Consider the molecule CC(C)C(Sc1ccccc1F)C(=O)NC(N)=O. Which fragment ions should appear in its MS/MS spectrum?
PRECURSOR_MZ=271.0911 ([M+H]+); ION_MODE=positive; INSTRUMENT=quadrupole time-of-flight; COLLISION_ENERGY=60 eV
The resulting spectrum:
(77.0381 3)(C6H5+) (83.0293 100) (95.0318 3) (97.0454 3)(C6H6F+) (109.0108 8)(C6H5S+) (109.0450 11)(C7H6F+) (127.0016 82)(C6H4FS+) (141.0187 21)(C7H6FS+)
Ion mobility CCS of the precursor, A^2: 156.2
